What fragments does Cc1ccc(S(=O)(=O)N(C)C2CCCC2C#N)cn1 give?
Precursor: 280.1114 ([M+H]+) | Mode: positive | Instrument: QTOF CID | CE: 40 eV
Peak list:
65.0381 [0.03] C5H5+, 70.0648 [0.16] C4H8N+, 78.0332 [0.03] C5H4N+, 82.0647 [0.07] C5H8N+, 92.0495 [0.32] C6H6N+, 93.0574 [1.00] C6H7N+, 109.0523 [0.06], 110.0601 [0.11], 123.0921 [0.09] C7H11N2+, 158.0272 [0.09] C6H8NO2S+, 187.0534 [0.09] C7H11N2O2S+, 280.1123 [0.04] C13H18N3O2S+
